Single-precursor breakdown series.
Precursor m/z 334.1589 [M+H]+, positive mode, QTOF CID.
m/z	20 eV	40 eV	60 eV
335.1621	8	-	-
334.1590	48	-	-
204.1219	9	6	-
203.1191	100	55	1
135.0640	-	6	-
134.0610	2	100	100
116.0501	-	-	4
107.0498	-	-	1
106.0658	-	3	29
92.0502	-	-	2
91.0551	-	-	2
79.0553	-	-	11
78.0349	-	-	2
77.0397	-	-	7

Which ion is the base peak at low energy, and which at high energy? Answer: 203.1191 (C12H15N2O+) and 134.0610 (C8H8NO+), respectively.
Fragments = 203.1191 C12H15N2O+; 134.0610 C8H8NO+; 106.0658 C7H8N+; 79.0553 C6H7+
Formula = C17H23N3O2S
Smiles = NC(=O)c1cccc(CN2CCCC2C(=O)N2CCSCC2)c1
